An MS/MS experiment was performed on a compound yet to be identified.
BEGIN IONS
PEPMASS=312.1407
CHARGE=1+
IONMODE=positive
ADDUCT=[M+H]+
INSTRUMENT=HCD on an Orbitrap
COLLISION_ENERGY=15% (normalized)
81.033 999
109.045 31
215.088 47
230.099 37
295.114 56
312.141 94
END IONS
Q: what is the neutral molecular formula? C19H18FNO2. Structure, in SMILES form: Fc1ccccc1COc1cccc(CNCc2ccco2)c1. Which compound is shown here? 1-{3-[(2-fluorobenzyl)oxy]phenyl}-N-(furan-2-ylmethyl)methanamine.
